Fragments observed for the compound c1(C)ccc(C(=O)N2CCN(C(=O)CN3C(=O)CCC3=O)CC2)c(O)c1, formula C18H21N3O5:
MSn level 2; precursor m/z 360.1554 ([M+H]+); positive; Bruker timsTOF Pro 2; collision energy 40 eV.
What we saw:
{ion 135.0450: 100 <C8H7O2+>; ion 226.1181: 32 <C10H16N3O3+>; ion 87.0919: 26 <C4H11N2+>; ion 112.0398: 19 <C5H6NO2+>; ion 107.0494: 6 <C7H7O+>; ion 77.0386: 6 <C6H5+>; ion 183.0775: 4 <C8H11N2O3+>}
